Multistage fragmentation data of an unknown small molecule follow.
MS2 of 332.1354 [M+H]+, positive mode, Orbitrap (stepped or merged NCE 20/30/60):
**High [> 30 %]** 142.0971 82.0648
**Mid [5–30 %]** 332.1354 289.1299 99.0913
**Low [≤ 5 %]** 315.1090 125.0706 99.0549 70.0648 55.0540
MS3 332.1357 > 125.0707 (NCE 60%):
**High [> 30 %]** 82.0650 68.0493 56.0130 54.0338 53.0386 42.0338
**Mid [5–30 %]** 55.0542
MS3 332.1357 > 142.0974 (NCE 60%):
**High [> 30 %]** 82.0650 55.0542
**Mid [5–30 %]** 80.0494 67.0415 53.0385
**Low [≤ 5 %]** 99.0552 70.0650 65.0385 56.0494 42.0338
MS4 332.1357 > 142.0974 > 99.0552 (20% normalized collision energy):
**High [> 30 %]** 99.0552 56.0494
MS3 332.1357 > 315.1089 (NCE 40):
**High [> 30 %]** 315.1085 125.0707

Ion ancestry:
C15H18N5O4+ -(C9H9N3O3)-> C6H9N2O+
C15H18N5O4+ -(C9H6N2O3)-> C6H12N3O+ -(C2H5N)-> C4H7N2O+
C15H18N5O4+ -(H3N)-> C15H15N4O4+
FORMULA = C15H17N5O4
SMILES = NC(=O)NC1CCN(Cc2nc(-c3ccc4c(c3)OCO4)no2)C1
